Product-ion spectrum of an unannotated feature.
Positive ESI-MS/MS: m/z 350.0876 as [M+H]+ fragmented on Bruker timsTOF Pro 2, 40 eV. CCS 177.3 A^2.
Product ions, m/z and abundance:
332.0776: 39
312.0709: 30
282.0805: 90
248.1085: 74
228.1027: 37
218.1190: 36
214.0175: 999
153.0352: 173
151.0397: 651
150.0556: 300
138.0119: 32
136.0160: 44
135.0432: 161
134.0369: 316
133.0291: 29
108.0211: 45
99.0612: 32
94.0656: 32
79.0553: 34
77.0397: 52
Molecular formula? C14H17F2NO5S
Structure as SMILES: COc1cc(S(=O)(=O)NCC2C(C)(C)C2(F)F)ccc1C(=O)O
